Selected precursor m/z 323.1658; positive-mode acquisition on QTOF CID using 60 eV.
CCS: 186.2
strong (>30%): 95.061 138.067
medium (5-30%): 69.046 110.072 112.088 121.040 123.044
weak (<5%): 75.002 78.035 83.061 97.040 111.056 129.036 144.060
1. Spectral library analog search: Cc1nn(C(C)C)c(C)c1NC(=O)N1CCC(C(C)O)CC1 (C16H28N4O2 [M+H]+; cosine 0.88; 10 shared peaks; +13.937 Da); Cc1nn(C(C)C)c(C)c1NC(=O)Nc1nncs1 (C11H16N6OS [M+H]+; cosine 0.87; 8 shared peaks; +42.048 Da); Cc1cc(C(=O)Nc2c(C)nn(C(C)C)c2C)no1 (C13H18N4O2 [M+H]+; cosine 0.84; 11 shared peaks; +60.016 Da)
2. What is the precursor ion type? [M+H]+
3. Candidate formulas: C15H28Cl2N2O (+2.0 ppm), C14H22N6OS (+2.9 ppm), C16H22F4O2 (+9.1 ppm), C16H31ClS2 (+9.2 ppm); 36 CHNOPSFCl formulas within 10 ppm
4. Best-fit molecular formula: C14H22N6OS
5. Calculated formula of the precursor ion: C14H23N6OS+
6. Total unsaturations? 7
7. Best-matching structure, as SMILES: s1c(NC(=O)Nc2c(C)nn(C(C)C)c2C)nnc1C(C)C
